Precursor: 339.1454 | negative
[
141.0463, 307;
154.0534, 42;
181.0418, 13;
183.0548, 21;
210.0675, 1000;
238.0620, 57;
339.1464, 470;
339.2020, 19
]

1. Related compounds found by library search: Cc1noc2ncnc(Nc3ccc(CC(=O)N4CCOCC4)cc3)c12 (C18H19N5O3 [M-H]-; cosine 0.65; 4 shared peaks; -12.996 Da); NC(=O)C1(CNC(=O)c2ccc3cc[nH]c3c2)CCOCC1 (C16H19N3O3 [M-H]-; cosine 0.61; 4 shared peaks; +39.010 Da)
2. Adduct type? [M-H]-
3. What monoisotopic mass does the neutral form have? 340.1535
4. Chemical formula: C18H20N4O3
5. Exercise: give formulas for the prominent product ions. 238.0620 C13H8N3O2-, 210.0675 C12H8N3O-, 141.0463 C9H5N2-
6. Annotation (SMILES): COCC1CN(C(=O)CN2Cc3c(cnn3-c3ccccc3)C2=O)C1
7. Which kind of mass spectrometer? Bruker timsTOF Pro 2
8. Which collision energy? stepped 20/40/60 eV
9. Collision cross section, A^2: 185.2
